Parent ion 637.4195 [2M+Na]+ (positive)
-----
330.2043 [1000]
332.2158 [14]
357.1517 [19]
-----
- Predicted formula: C18H29NO3
- Product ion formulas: 330.2043 C18H29NNaO3+
- Instrument: Bruker timsTOF Pro 2
- Which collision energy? 60 eV
- Collision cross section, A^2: 246.6
